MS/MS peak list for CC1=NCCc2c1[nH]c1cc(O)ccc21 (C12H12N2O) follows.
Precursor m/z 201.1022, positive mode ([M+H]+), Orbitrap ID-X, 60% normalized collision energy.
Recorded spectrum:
# high (over 30%)
160.075 [C10H10NO+], 68.049 [C4H6N+]
# mid (5 to 30%)
42.034 [C2H4N+], 186.079 [C11H10N2O+], 185.071 [C11H9N2O+], 132.080 [C9H10N+], 115.054, 184.076 [C12H10NO+]
